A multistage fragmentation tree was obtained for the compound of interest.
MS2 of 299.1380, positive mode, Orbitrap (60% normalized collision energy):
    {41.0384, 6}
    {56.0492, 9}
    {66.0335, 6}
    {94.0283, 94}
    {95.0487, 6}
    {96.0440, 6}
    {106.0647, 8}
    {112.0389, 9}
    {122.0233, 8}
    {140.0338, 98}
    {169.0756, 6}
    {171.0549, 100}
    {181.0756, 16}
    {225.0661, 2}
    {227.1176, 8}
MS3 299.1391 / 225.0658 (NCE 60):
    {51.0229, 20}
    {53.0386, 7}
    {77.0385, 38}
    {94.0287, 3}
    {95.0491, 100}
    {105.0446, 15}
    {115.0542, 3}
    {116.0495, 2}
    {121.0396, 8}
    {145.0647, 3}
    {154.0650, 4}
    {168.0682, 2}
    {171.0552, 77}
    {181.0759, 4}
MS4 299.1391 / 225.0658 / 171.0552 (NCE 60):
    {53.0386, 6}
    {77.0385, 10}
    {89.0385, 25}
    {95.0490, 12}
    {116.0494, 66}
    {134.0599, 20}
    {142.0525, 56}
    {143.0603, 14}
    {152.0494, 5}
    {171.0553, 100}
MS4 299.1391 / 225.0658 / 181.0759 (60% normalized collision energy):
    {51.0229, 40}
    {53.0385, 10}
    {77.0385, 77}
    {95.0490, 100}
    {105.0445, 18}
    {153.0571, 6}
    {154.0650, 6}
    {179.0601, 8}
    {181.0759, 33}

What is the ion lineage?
C17H19N2O3+, minus C4H10O gives C13H9N2O2+, minus C3H2O gives C10H7N2O+
C17H19N2O3+, minus C4H10O gives C13H9N2O2+, minus CO2 gives C12H9N2+
ADDUCT	[M+H]+
FORMULA	C17H18N2O3
SMILES	CCCCN(C(=O)c1cccc(C(=O)O)n1)c1ccccc1
